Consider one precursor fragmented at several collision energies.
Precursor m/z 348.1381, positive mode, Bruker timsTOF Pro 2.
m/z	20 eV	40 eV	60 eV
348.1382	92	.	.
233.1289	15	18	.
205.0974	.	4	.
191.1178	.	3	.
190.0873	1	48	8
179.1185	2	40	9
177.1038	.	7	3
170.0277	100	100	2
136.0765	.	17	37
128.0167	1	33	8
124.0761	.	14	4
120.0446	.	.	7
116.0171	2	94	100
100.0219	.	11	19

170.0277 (C7H8NO2S+) rules the low-energy spectrum, and 116.0171 (C4H6NOS+) rules the high-energy one.
Which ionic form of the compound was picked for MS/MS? [M+H]+. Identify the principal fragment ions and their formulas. 233.1289 C13H17N2O2+, 190.0873 C11H12NO2+, 179.1185 C10H15N2O+, 170.0277 C7H8NO2S+, 136.0765 C8H10NO+, 128.0167 C5H6NOS+, 124.0761 C7H10NO+, 116.0171 C4H6NOS+. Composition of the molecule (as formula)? C17H21N3O3S. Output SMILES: Cc1csc(=O)n1CCC(=O)N1CCN(c2ccccc2O)CC1.
